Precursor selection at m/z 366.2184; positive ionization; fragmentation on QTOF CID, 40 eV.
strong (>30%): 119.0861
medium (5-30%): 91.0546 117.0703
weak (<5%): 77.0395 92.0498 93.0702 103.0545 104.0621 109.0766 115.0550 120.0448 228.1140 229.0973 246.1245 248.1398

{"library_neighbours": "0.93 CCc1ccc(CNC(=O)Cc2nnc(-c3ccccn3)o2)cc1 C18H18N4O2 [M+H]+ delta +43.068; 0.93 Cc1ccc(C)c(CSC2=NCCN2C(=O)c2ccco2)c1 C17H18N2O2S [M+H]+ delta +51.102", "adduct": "[M+H]+", "candidate_formulas": "C22H27N3O2 (+2.2 ppm), C14H28F5N3O2 (+2.6 ppm), C18H23N9 (+9.5 ppm); 34 CHNOPSFCl formulas within 10 ppm", "formula": "C22H27N3O2", "groups": "amide, tertiary amine, benzene ring, pyridine, morpholine, pyrrolidine", "smiles": "CCc1ccccc1CN1CC2OCCN(C(=O)c3ncccc3C)C2C1", "name": "rac-2-[(4aR,7aS)-6-[(2-ethylphenyl)methyl]-octahydropyrrolo[3,4-b][1,4]oxazine-4-carbonyl]-3-methylpyridine"}
